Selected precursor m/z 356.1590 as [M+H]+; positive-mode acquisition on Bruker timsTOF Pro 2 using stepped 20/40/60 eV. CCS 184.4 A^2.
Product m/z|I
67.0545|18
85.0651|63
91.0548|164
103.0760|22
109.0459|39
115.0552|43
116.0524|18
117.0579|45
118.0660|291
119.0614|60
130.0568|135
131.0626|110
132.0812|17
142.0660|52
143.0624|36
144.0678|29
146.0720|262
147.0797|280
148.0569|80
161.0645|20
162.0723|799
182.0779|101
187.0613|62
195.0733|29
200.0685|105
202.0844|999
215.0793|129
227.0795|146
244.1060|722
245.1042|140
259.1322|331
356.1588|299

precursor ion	C17H21F3N3O2+
diagnostic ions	91.0548 = benzyl/tropylium
formula	C17H20F3N3O2
rdbe	8
smiles	FC(F)(F)CCc1ccccc1NCc1noc(C2CCOCC2)n1
